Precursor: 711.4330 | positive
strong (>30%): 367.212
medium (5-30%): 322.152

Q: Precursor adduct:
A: [2M+Na]+
Q: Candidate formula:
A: C19H28N4O2
Q: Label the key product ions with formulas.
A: 367.212 C19H28N4NaO2+
Q: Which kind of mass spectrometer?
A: Bruker timsTOF Pro 2
Q: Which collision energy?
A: 20/40/60 eV combined
Q: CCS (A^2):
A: 268.5
